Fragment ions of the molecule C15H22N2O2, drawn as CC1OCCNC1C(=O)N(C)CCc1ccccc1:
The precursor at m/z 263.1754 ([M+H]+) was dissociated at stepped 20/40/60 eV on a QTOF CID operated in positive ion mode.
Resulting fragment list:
100.0767 = 100.0 "C5H10NO+"
136.1130 = 53.9 "C9H14N+"
105.0708 = 37.7 "C8H9+"
263.1759 = 25.1 "C15H23N2O2+"
82.0661 = 8.6 "C5H8N+"
103.0554 = 4.1 "C8H7+"
79.0556 = 3.7 "C6H7+"
77.0396 = 3.2 "C6H5+"
72.0819 = 2.3 "C4H10N+"
Collision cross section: 154.9
